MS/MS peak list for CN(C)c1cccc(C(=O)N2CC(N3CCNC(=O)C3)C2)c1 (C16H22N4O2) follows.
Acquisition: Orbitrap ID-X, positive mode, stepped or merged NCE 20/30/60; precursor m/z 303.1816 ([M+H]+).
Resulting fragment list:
m/z         Height [%]  Annotation
42.034      7           C2H4N+
79.054      6           C6H7+
91.054      2           C7H7+
93.070      2
105.057     3           C7H7N+
111.091     3           C6H11N2+
120.080     51          C8H10N+
138.091     8
139.086     6           C7H11N2O+
148.075     100         C9H10NO+
275.187     6           C15H23N4O+
303.182     31          C16H23N4O2+
